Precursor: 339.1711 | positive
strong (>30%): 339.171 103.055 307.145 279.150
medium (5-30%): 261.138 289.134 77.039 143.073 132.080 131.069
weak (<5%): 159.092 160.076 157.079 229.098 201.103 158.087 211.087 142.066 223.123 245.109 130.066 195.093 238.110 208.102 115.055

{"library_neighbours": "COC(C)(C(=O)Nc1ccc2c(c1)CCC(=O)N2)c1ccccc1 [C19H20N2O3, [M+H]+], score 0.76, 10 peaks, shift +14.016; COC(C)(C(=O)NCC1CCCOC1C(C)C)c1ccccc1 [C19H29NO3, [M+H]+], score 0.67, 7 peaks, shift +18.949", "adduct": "[M+H]+", "formula": "C20H22N2O3", "precursor_ion": "C20H23N2O3+", "fragments": "307.145 C19H19N2O2+, 289.134 C19H17N2O+, 279.150 C18H19N2O+, 261.138 C18H17N2+, 143.073 C10H9N+, 132.080 C9H10N+, 103.055 C8H7+, 77.039 C6H5+", "groups": "amide, lactam, methoxy, benzene ring", "name": "2-methoxy-N-(2-oxo-2,3,4,5-tetrahydro-1H-1-benzazepin-7-yl)-2-phenylpropanamide", "smiles": "COC(C)(C(=O)Nc1ccc2c(c1)CCCC(=O)N2)c1ccccc1", "instrument": "Bruker timsTOF Pro 2", "collision_energy": "stepped 20/40/60 eV", "ccs": "196.4"}
